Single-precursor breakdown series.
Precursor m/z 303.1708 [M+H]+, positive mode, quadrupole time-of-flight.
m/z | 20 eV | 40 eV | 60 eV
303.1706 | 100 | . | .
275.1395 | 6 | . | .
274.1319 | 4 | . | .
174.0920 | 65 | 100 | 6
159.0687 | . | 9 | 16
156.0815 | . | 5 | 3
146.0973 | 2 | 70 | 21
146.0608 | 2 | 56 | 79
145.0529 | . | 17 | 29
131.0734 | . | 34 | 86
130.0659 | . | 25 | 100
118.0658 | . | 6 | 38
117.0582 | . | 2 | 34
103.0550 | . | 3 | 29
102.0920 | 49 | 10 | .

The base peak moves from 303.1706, C17H23N2O3+, at the lowest energy to 130.0659, C9H8N+, at the highest.
{"fragments": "174.0920 C11H12NO+, 159.0687 C10H9NO+, 146.0973 C10H12N+, 146.0608 C9H8NO+, 145.0529 C9H7NO+, 131.0734 C9H9N+, 130.0659 C9H8N+, 118.0658 C8H8N+", "formula": "C17H22N2O3", "smiles": "CCOc1cccc2[nH]cc(CC(=O)N3CC(OCC)C3)c12"}
